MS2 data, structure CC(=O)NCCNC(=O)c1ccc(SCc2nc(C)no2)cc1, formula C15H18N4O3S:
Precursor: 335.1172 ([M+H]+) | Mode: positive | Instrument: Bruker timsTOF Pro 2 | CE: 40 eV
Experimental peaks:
149.006, int 100;
233.038, int 64;
135.998, int 33;
148.022, int 31;
121.011, int 17;
83.024, int 10;
69.045, int 8;
179.040, int 7;
192.048, int 7;
85.076, int 7;
276.080, int 6;
104.050, int 5
Ion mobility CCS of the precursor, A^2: 183.2
